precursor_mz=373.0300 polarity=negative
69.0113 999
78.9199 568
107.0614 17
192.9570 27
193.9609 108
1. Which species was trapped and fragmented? [M-H]-
2. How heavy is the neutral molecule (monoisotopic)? 374.0378
3. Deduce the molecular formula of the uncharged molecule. C16H15BrN4O2
4. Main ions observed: 193.9609 C8H5BrN-, 78.9199 Br-, 69.0113 C2HN2O-
5. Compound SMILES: O=C(c1[nH]c2ccccc2c1Br)N1CCCCC1c1ncon1
6. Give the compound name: 3-bromo-2-[2-(1,2,4-oxadiazol-3-yl)piperidine-1-carbonyl]-1H-indole
7. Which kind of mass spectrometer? Bruker timsTOF Pro 2
8. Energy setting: 60 eV
9. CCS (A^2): 177.3
